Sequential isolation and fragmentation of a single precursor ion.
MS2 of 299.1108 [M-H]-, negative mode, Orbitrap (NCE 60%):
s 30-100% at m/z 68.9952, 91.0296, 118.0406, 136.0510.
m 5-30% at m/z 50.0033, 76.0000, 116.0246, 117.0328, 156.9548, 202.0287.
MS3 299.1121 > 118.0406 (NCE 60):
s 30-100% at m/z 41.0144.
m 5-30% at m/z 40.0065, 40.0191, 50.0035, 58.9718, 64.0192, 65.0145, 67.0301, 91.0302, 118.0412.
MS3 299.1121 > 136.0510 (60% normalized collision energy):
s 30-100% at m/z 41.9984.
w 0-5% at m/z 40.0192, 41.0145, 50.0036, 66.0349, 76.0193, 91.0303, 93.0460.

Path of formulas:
C13H14F3N4O- -(C7H10F3NO)-> C6H4N3-
{"formula": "C13H15F3N4O", "smiles": "c1cnc2[nH]ncc2c1C(=O)NC(C(C)(C)C)C(F)(F)F"}
